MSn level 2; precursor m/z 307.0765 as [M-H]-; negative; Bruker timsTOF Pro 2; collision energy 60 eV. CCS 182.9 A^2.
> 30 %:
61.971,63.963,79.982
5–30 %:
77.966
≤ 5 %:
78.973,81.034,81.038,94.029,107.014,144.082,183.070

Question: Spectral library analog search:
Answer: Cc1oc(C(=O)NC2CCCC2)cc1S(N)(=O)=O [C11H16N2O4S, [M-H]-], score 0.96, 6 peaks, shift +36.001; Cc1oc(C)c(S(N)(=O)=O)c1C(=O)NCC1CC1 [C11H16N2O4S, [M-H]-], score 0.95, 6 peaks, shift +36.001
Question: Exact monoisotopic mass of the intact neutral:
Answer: 308.0831
Question: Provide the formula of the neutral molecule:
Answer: C14H16N2O4S
Question: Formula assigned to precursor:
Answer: C14H15N2O4S-
Question: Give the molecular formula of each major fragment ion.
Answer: 81.034 C5H5O-, 79.982 H2NO2S-, 77.966 NO2S-, 63.963 O2S-, 61.971 NOS-
Question: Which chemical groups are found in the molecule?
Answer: amide, sulfonamide, benzene ring, furan
Question: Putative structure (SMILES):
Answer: CCc1ccc(NC(=O)c2cc(S(N)(=O)=O)c(C)o2)cc1
